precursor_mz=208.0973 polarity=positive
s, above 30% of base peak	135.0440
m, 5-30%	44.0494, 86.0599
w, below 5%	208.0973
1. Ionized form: [M+H]+
2. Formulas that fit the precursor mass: C11H13NO3 (+2.3 ppm), C8H14FNO4 (-3.2 ppm), C9H15F2NS (+3.4 ppm)
3. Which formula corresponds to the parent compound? C11H13NO3
4. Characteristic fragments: 135.0440 = methylenedioxybenzyl or methoxybenzoyl
5. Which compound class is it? Organoheterocyclic compounds / Benzodioxoles
6. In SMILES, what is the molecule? O1COc2cc(CN(C)C(C)=O)ccc21
7. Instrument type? Orbitrap ID-X
8. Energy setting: NCE 15
